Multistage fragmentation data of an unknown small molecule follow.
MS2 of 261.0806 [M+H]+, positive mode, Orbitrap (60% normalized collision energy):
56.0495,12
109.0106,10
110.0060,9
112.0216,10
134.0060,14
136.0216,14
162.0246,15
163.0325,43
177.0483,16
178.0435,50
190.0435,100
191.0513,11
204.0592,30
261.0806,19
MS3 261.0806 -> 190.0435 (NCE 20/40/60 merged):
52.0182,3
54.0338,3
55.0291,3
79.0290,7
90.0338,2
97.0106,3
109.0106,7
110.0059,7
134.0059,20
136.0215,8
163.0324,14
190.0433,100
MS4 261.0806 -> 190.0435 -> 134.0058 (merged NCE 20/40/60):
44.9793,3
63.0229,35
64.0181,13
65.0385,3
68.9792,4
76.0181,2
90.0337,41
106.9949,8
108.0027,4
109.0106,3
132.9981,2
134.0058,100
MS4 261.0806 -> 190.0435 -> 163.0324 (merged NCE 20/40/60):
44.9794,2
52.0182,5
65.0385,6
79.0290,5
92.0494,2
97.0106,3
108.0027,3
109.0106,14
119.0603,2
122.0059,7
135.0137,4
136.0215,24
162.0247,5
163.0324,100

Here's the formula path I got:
C12H13N4OS+ -(C3H5NO)-> C9H8N3S+ -(C2H4N2)-> C7H4NS+
C12H13N4OS+ -(C3H5NO)-> C9H8N3S+ -(CHN)-> C8H7N2S+
Question: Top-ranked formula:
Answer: C12H12N4OS
Question: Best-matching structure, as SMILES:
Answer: O=C1CN(c2cc(-c3cccs3)ncn2)CCN1
